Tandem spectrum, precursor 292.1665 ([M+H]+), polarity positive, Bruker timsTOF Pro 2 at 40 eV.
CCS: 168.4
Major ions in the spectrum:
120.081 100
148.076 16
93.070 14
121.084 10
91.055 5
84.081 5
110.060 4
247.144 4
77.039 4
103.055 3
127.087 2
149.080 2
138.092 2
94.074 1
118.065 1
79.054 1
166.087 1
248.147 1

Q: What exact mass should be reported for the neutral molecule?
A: 291.1583
Q: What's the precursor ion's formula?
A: C15H22N3O3+
Q: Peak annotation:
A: 148.076 C9H10NO+, 120.081 C8H10N+, 91.055 C7H7+
Q: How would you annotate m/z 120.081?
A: C8H10N+
Q: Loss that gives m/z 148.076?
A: C6H12N2O2
Q: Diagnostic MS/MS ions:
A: 84.081 = tetrahydropyridinium (piperidine type)
Q: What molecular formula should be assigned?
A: C15H21N3O3
Q: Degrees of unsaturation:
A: 7
Q: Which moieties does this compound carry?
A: amide, alcohol, pyridine, piperidine
Q: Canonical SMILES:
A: CC(C)c1ccc(C(=O)N2CCCC(O)(C(N)=O)C2)nc1
